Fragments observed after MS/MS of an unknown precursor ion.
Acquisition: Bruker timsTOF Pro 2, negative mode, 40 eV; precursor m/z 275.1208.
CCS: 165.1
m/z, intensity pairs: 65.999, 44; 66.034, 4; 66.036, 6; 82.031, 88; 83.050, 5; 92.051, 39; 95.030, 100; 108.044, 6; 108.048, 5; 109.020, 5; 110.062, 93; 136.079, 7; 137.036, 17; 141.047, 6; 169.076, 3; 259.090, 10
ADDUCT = [M-H]-
FORMULA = C15H17FN2O2
SMILES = CCc1noc(C)c1C(=O)NC(C)c1cccc(F)c1
